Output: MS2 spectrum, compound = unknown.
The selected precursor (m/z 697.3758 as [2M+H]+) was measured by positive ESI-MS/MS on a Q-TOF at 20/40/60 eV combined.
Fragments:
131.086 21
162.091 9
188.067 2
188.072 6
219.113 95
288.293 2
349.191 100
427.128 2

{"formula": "C22H24N2O2", "groups": "amide; benzene ring", "smiles": "CC(=O)N1CCc2cc(C(=O)N(C)C3CCCc4ccccc43)ccc21"}
